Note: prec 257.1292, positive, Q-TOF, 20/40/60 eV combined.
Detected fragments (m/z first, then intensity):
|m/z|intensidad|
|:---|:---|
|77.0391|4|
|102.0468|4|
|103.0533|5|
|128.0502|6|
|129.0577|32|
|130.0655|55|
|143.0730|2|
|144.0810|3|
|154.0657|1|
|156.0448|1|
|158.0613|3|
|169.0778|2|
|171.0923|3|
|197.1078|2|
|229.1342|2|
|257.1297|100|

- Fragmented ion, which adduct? [M+H]+
- Neutral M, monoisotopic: 256.1212
- Which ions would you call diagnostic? 77.0391 = phenyl
- Suggest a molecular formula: C15H16N2O2
- What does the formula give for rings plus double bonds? 9
- Which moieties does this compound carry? amide; methoxy; benzene ring; pyridine; pyrrolidine
- What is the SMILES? COC1CCN(C(=O)c2ccnc3ccccc23)C1
- Compound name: 4-[(3S)-3-methoxypyrrolidine-1-carbonyl]quinoline
